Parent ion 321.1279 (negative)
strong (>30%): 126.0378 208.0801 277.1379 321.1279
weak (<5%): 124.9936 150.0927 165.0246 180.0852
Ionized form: [M-H]-. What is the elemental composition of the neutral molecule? C16H22N2O3S. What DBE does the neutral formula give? 7. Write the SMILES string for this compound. CCCc1ncc(C(=O)N2C(C(=O)O)CC3CCCCC32)s1. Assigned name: 1-(2-propyl-1,3-thiazole-5-carbonyl)-octahydro-1H-indole-2-carboxylic acid. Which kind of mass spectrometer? Bruker timsTOF Pro 2. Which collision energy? 20/40/60 eV combined. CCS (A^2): 252.6.
